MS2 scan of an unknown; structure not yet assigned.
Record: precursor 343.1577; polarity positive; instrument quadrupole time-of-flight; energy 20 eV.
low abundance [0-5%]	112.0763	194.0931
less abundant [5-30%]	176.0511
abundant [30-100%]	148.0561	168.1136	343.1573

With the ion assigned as [M+H]+, the free molecule has mass 343.1577 - 1.0073 = 342.1504.
Of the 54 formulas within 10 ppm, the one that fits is C18H19FN4O2 (+3.6 ppm, RDBE 11).
What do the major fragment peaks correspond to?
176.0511 C10H7FNO+, loss of C8H13N3O
168.1136 C8H14N3O+, loss of C10H6FNO
148.0561 C9H7FN+, loss of C9H13N3O2
So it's Cc1noc(C2CCN(C(=O)Cc3c[nH]c4cc(F)ccc34)CC2)n1, which fits C18H19FN4O2.
